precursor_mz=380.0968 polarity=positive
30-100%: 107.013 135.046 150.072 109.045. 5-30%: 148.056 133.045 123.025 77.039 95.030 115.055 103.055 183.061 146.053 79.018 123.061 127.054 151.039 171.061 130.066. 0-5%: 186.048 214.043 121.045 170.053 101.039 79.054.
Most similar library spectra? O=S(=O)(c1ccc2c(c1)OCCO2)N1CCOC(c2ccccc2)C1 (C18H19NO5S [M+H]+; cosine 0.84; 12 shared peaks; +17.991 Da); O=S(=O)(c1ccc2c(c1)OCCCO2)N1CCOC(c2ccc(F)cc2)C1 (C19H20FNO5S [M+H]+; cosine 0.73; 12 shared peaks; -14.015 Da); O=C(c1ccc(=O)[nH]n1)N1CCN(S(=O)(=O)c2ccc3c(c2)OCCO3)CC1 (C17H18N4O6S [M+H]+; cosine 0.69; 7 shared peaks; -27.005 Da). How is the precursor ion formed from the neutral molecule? [M+H]+. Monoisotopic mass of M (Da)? 379.0890. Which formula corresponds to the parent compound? C18H18FNO5S. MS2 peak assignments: 150.072 C9H9FN+, 148.056 C9H7FN+, 133.045 C9H6F+, 123.025 C7H4FO+, 109.045 C7H6F+, 107.013 C6H3O2+, 95.030 C6H4F+, 77.039 C6H5+. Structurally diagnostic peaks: 109.045 = fluorobenzyl; 77.039 = phenyl. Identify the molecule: 4-(2,3-dihydro-1,4-benzodioxine-6-sulfonyl)-2-(4-fluorophenyl)morpholine. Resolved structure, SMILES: O=S(=O)(c1ccc2c(c1)OCCO2)N1CCOC(c2ccc(F)cc2)C1. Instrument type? Bruker timsTOF Pro 2. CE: 60 eV. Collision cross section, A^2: 185.3.
